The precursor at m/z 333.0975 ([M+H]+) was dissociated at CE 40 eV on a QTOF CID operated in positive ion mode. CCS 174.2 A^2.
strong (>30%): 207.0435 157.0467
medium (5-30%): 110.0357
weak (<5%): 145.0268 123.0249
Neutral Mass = 332.0896
Formula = C13H12F4N4O2
Fragments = 207.0435 C9H7F4O+
Groups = methoxy, urea, benzene ring, pyrazole, trifluoromethyl, aryl fluoride
Name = 3-(1H-pyrazol-3-yl)-1-[(1R)-2,2,2-trifluoro-1-(3-fluoro-4-methoxyphenyl)ethyl]urea
Smiles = COc1ccc(C(NC(=O)Nc2cc[nH]n2)C(F)(F)F)cc1F
